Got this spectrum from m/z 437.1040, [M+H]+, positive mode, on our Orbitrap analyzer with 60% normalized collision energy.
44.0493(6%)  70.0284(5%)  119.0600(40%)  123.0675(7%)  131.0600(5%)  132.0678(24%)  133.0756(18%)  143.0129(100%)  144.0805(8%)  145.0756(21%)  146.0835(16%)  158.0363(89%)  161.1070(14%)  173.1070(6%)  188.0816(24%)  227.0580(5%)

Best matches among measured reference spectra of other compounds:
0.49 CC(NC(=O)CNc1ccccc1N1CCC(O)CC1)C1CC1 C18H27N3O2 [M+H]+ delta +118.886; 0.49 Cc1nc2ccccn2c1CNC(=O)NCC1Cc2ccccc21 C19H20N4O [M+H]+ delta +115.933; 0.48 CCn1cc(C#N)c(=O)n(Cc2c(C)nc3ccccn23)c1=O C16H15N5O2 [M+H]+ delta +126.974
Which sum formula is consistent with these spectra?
C19H21ClN4O4S
Assign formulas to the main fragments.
188.0816 C10H10N3O+, 158.0363 C7H9ClNO+, 119.0600 C7H7N2+
Detected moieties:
methoxy, aniline nitrogen, sulfonamide, urea, benzene ring, aryl chloride
SMILES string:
COc1ccc(Cl)cc1NC(=O)NCCN1c2ccccc2N(C2CC2)S1(=O)=O
